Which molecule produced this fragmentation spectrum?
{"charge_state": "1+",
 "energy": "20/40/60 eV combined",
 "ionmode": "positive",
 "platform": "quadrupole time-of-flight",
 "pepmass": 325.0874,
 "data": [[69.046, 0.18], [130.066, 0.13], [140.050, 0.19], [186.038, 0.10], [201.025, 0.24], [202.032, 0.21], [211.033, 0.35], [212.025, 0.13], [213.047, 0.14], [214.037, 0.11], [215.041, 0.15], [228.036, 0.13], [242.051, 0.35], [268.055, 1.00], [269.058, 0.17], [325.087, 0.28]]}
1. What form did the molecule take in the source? [M+H]+
2. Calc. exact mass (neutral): 324.0793
3. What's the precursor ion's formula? C15H13N6OS+
4. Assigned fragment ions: 213.047 C12H9N2S+, 211.033 C12H7N2S+
5. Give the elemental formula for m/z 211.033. C12H7N2S+
6. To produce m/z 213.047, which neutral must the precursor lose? C3H4N4O
7. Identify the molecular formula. C15H12N6OS
8. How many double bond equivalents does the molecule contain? 13
9. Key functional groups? benzene ring; thiophene; pyrimidine
10. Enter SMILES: Cn1nnnc1Cn1cnc2cc(-c3ccccc3)sc2c1=O
11. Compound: 3-[(1-methyl-1H-1,2,3,4-tetrazol-5-yl)methyl]-6-phenyl-3H,4H-thieno[3,2-d]pyrimidin-4-one
